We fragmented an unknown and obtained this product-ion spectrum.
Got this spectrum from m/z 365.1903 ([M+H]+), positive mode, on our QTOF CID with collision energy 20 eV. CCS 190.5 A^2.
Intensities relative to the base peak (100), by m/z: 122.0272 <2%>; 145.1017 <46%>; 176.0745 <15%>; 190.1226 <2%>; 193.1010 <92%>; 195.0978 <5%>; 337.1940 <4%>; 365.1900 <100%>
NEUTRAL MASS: 364.1821
FRAGMENTS: 337.1940 C18H29N2O2S+, 176.0745 C7H14NO2S+, 145.1017 C11H13+
FORMULA: C19H28N2O3S
RDBE: 7
GROUPS: amide; sulfonamide; benzene ring; piperidine
SMILES: c1cc(CC(=O)NC2CCN(S(=O)(=O)CC)CC2)cc2c1CCCC2
NAME: N-[1-(ethanesulfonyl)piperidin-4-yl]-2-(5,6,7,8-tetrahydronaphthalen-2-yl)acetamide
